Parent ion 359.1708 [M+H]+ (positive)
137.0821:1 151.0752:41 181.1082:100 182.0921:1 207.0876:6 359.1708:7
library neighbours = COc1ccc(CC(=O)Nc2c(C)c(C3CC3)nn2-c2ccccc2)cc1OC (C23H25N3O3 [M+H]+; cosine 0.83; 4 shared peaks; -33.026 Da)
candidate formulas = C14H26F3N2O3P (+0.6 ppm), C18H22N4O4 (-1.6 ppm), C15H23FN4O5 (-4.8 ppm); 34 CHNOPSFCl formulas within 5 ppm
formula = C18H22N4O4
fragments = 207.0876 C9H11N4O2+; 181.1082 C8H13N4O+; 151.0752 C9H11O2+
groups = amide, methoxy, benzene ring, morpholine, pyrimidine
smiles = COc1ccc(CC(=O)Nc2cc(N3CCOCC3)ncn2)cc1OC
instrument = Orbitrap ID-X
collision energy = NCE 45
